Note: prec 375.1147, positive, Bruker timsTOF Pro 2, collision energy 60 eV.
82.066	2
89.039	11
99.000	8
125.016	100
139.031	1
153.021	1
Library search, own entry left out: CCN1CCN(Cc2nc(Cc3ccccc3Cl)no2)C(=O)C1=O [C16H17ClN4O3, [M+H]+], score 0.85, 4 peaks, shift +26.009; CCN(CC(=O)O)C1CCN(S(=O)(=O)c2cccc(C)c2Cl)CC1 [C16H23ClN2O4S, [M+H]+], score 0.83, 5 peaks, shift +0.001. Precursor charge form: [M+H]+. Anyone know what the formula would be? C16H23ClN2O4S. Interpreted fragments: 125.016 C7H6Cl+, 89.039 C7H5+. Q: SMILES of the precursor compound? CCN(CC(=O)O)C1CCN(S(=O)(=O)c2cccc(Cl)c2C)CC1.
